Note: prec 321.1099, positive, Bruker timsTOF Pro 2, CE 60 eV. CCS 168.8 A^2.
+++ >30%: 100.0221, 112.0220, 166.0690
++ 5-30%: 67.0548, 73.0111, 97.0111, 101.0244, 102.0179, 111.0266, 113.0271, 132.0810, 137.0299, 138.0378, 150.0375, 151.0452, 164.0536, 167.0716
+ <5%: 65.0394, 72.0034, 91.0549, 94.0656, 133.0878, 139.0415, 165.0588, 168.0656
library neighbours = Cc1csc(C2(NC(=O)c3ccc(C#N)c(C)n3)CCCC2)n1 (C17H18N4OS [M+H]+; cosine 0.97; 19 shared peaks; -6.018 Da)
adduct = [M+H]+
formula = C16H20N2OS2
fragments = 166.0690 C9H12NS+, 164.0536 C9H10NS+, 151.0452 C8H9NS+, 138.0378 C7H8NS+, 137.0299 C7H7NS+, 112.0220 C5H6NS+, 100.0221 C4H6NS+, 67.0548 C5H7+
smiles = Cc1csc(C2(NC(=O)CCc3ccsc3)CCCC2)n1
